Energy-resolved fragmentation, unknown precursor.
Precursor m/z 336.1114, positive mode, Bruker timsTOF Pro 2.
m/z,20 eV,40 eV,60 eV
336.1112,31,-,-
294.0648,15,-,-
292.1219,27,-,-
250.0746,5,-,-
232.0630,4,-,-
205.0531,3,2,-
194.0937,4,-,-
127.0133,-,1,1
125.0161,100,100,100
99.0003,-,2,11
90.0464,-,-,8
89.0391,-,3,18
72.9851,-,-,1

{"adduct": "[M+H]+", "formula": "C16H18ClN3O3", "smiles": "CC(C)N(Cc1cccc(Cl)c1)C(=O)Cn1cc(C(=O)O)cn1"}
